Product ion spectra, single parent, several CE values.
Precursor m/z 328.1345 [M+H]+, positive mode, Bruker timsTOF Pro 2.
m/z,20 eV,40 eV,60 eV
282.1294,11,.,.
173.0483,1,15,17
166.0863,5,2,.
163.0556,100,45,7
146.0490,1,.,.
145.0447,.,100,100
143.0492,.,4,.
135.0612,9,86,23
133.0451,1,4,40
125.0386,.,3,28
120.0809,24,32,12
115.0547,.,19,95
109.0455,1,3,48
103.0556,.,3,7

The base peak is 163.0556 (C10H8FO+) when the collision energy is low and 145.0447 (C10H6F+) when it is high.
fragments: 282.1294 C18H17FNO+; 163.0556 C10H8FO+; 145.0447 C10H6F+; 135.0612 C9H8F+; 133.0451 C9H6F+; 125.0386 C10H5+; 120.0809 C8H10N+; 115.0547 C9H7+
formula: C19H18FNO3
smiles: O=C(O)C(Cc1ccccc1)NC(=O)C1CC1c1ccc(F)cc1
name: (2R)-2-{[2-(4-fluorophenyl)cyclopropyl]formamido}-3-phenylpropanoic acid
